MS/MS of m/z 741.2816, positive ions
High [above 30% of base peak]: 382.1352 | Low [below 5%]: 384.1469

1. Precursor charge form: [2M+Na]+
2. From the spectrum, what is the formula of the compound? C16H20F3N3O3
3. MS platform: Bruker timsTOF Pro 2
4. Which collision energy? 20 eV
5. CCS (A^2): 248.0
